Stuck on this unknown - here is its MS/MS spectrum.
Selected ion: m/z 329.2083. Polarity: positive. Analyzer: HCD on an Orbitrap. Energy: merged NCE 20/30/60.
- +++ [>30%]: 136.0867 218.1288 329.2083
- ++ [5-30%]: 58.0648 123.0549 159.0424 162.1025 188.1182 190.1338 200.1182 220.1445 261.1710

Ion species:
[M+H]+
Chemical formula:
C17H24N6O
Predicted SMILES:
Cc1cc(C)nc(N2CCC(C(=O)NCCn3cccn3)CC2)n1
